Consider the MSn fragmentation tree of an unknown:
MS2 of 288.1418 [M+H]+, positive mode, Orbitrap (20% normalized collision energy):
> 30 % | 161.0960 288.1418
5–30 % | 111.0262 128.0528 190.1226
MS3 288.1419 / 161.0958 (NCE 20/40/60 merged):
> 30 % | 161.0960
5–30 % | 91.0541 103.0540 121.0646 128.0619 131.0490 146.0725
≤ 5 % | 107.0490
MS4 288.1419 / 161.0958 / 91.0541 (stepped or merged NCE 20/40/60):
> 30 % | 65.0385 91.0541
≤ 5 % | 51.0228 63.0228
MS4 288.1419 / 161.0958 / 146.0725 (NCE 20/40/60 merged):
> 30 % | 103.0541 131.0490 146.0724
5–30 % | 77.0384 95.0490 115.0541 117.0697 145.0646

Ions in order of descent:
C17H22NOS+, minus C6H9NS gives C11H13O+, minus C4H6O gives C7H7+
C17H22NOS+, minus C6H9NS gives C11H13O+, minus CH3 gives C10H10O+
formula	C17H21NOS
smiles	s1cccc1CCNC1CCc2c(cccc2OC)C1
